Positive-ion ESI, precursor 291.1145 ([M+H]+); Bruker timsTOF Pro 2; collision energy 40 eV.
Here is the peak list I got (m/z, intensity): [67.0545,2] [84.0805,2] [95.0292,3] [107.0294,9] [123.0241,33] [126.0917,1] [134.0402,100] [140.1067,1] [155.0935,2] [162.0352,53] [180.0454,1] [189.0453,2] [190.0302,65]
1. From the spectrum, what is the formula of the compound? C15H15FN2O3
2. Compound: 5-(4-fluorophenyl)-N-(2-hydroxycyclopentyl)-1,3-oxazole-4-carboxamide
3. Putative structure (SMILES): O=C(NC1CCCC1O)c1ncoc1-c1ccc(F)cc1
